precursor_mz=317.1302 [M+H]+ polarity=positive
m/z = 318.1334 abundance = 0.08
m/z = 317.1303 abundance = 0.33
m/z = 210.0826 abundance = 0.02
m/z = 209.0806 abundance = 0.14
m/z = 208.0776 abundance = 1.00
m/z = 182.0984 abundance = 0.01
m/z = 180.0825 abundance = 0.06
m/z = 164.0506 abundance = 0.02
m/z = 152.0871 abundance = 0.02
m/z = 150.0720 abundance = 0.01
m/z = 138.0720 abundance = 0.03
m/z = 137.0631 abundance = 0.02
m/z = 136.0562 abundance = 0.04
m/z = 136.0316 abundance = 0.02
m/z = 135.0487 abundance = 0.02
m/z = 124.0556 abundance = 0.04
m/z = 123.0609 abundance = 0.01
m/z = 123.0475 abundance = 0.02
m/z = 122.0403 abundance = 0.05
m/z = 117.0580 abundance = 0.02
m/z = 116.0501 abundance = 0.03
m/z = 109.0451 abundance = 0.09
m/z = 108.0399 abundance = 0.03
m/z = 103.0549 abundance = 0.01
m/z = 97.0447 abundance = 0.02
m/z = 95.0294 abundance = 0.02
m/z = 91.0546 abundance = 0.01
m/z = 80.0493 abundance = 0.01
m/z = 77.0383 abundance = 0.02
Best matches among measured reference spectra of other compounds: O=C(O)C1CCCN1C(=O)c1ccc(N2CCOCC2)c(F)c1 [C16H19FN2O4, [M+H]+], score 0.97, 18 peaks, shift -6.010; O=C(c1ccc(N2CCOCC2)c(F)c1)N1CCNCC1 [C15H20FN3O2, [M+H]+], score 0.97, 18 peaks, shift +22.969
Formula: C17H17FN2O3
For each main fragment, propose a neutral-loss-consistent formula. 208.0776 C11H11FNO2+; 180.0825 C10H11FNO+; 136.0562 C8H7FN+; 124.0556 C7H7FN+; 122.0403 C7H5FN+; 109.0451 C7H6F+
What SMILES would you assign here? O=C(Nc1ccccc1O)c1ccc(N2CCOCC2)c(F)c1
Identity: 3-fluoro-N-(2-hydroxyphenyl)-4-(morpholin-4-yl)benzamide
Instrument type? Bruker timsTOF Pro 2
Collision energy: 20/40/60 eV combined
CCS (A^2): 175.0
